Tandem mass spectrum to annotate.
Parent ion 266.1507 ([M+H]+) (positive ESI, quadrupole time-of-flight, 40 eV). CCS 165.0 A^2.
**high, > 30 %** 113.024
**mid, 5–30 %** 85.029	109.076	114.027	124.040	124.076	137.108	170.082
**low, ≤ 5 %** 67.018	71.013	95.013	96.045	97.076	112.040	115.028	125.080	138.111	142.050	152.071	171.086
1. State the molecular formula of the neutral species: C13H19N3O3
2. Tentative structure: Cc1cc(C)n(CCCNC(=O)C2CC2C(=O)O)n1
3. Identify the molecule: 2-{[3-(3,5-dimethyl-1H-pyrazol-1-yl)propyl]carbamoyl}cyclopropane-1-carboxylic acid
